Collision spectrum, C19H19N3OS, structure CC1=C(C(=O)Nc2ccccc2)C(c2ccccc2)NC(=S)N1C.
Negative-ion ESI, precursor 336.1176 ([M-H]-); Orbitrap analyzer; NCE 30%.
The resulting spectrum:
30-100%: 217.0793 [C12H13N2S-], 57.9750 [CNS-]. 5-30%: 336.1163 [C19H18N3OS-], 302.1287, 263.1176 [C17H15N2O-], 245.0615 [C12H11N3OS-], 243.0587 [C13H11N2OS-], 202.0558 [C11H10N2S-], 183.0917 [C12H11N2-], 160.0758 [C10H10NO-], 144.0446 [C9H6NO-], 92.0499 [C6H6N-]. 0-5%: 319.0897 [C19H15N2OS-], 277.1329 [C18H17N2O-], 156.0810 [C11H10N-], 144.0809 [C10H10N-].
